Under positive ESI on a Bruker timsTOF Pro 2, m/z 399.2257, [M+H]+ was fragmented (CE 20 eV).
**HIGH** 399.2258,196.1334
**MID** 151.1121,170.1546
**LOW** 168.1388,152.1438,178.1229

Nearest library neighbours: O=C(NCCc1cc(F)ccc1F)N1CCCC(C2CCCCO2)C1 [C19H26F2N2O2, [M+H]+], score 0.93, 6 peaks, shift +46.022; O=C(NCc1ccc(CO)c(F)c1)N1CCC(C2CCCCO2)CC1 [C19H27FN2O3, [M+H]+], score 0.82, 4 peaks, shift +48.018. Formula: C21H29F3N2O2. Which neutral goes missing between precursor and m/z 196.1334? C10H12F3N. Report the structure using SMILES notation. O=C(NCC(Cc1ccccc1)C(F)(F)F)N1CCCC(C2CCCCO2)C1. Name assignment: N-(2-benzyl-3,3,3-trifluoropropyl)-3-(oxan-2-yl)piperidine-1-carboxamide.
